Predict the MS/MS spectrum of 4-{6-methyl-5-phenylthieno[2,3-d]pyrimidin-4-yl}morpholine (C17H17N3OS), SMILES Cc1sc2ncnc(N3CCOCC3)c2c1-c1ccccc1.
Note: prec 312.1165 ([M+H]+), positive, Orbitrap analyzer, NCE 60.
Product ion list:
{"peak_mz": [44.0495, 181.0888, 200.0528, 227.0639, 240.0592, 241.0794, 268.0903, 312.1165], "y": [25, 11, 36, 28, 22, 96, 63, 100]}
